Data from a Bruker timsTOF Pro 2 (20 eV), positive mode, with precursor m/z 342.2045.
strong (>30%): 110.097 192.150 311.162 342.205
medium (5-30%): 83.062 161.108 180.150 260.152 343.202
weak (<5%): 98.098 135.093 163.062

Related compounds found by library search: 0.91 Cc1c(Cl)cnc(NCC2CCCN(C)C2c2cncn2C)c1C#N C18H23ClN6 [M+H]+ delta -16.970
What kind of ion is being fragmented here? [M+H]+
What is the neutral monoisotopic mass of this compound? 341.1964
Formula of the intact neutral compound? C17H23N7O
Assign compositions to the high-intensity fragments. 311.162 C16H19N6O+; 260.152 C13H18N5O+; 192.150 C11H18N3+; 110.097 C7H12N+; 83.062 C4H7N2+
Calc. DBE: 10
Assigned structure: Cc1noc2ncnc(NCC3CCCN(C)C3c3cncn3C)c12
